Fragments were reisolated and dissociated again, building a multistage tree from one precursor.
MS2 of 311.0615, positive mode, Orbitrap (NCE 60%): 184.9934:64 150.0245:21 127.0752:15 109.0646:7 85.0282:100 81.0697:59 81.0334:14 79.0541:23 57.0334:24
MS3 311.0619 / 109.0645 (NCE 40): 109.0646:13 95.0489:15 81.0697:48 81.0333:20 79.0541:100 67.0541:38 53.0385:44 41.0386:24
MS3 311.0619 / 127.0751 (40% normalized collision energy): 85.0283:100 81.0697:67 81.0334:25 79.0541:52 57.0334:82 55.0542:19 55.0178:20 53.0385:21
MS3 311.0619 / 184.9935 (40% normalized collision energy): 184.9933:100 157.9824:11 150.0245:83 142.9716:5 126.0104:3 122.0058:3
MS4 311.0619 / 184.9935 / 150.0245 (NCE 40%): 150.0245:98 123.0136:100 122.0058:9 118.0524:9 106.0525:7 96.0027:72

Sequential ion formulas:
C14H16ClN2O2S+, minus C7H7ClN2OS gives C7H9O+
C14H16ClN2O2S+, minus C7H5ClN2S gives C7H11O2+
C14H16ClN2O2S+, minus C7H10O2 gives C7H6ClN2S+, minus Cl gives C7H6N2S+
- How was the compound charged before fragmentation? [M+H]+
- Molecular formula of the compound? C14H15ClN2O2S
- Structure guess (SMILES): O=C(CCC1CCCO1)Nc1nc2ccc(Cl)cc2s1
